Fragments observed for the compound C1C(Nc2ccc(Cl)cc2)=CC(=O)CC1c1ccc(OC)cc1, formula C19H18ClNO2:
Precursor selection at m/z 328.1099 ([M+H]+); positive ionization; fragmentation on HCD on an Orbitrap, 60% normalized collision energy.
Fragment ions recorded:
[220.0523, 22%] = C12H11ClNO+;[194.0366, 100%] = C10H9ClNO+;[170.0726, 17%];[161.0596, 53%] = C10H9O2+;[158.0724, 33%];[152.0260, 43%] = C8H7ClN+;
[133.0647, 57%] = C9H9O+;[121.0647, 21%] = C8H9O+
